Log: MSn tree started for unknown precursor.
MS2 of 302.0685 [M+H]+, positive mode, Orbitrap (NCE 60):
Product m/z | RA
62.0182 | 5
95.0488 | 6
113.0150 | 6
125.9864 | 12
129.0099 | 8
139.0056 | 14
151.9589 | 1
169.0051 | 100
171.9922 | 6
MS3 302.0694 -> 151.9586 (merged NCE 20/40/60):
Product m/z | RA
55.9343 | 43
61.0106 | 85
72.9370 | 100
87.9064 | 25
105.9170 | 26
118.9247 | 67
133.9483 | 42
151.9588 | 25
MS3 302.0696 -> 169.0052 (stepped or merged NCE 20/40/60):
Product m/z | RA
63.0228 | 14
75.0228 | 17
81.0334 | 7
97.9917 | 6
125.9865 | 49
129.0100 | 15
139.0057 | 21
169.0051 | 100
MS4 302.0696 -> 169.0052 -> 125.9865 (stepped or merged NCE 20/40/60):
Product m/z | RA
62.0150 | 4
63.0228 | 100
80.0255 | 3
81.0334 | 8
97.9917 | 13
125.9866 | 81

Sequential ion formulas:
C15H13ClN3O2+ -(C7H7N3)-> C8H6ClO2+ -(C2H3O)-> C6H3ClO+
{"formula": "C15H12ClN3O2", "smiles": "COc1ccc(Cl)cc1C(=O)Nc1nc2ccccc2[nH]1"}
